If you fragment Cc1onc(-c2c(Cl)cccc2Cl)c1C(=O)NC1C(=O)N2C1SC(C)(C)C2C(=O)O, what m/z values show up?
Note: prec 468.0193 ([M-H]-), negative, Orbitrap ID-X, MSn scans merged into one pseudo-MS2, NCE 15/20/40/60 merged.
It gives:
(41.998, 12)
(74.991, 3)
(83.014, 9)
(247.993, 7)
(258.019, 3)
(290.999, 30)
(326.976, 100)
(424.028, 6)
